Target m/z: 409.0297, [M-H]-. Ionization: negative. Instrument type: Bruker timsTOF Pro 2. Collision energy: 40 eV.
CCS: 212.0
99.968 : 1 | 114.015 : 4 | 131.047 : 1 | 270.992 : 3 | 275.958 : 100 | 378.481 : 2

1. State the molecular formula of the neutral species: C19H15BrN4O2
2. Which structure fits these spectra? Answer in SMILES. O=C(NCc1nc(Cc2ccccc2)no1)c1[nH]c2ccccc2c1Br
3. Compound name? N-[(3-benzyl-1,2,4-oxadiazol-5-yl)methyl]-3-bromo-1H-indole-2-carboxamide
